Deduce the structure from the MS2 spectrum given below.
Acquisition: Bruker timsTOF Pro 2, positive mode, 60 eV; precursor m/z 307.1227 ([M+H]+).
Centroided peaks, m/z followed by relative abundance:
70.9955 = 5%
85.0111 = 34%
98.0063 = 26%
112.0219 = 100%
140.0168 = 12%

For [M+H]+ the neutral molecule weighs 307.1227 - 1.0073 = 306.1154.
Got 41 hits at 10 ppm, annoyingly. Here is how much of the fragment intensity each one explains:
C8H17F3N4O5 +1.0 ppm, 100%
C14H18N4O2S +1.2 ppm, 100%
C9H19ClN8S +4.0 ppm, 100%
C11H16F2N4O4 +4.8 ppm, 100%
C16H16F2N2O2 -8.4 ppm, 100%
Equal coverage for C14H18N4O2S and C8H17F3N4O5 in the MS/MS; the formula we report is C14H18N4O2S (+1.2 ppm, RDBE 8).
Interpreting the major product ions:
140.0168 C6H6NOS+, loss of C8H13N3O
112.0219 C5H6NS+, loss of C9H13N3O2
98.0063 C4H4NS+, loss of C10H15N3O2
Rough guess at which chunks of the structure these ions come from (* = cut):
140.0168 *C(=O)CCc1cscn1
112.0219 *CCc1cscn1
98.0063 *Cc1cscn1
What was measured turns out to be CCc1nc(C2CCCN2C(=O)CCc2cscn2)no1, i.e. C14H18N4O2S.
Record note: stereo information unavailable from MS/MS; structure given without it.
